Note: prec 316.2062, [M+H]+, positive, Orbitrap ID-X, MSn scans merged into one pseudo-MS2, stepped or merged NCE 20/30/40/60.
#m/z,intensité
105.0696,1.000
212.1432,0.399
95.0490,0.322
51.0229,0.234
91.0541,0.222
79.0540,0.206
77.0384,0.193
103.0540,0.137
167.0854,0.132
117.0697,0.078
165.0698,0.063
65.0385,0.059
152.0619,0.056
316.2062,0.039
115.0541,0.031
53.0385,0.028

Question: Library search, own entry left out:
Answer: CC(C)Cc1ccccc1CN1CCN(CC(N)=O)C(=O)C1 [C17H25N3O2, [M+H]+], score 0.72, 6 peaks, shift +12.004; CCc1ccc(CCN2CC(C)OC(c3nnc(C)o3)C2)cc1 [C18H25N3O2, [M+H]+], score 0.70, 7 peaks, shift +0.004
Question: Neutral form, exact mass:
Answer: 315.1987
Question: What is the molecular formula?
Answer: C23H25N
Question: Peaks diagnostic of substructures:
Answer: 91.0541 = benzyl/tropylium, 77.0384 = phenyl
Question: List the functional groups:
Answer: secondary amine; benzene ring
Question: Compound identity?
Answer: fendiline
Question: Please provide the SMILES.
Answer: CC(NCCC(c1ccccc1)c1ccccc1)c1ccccc1
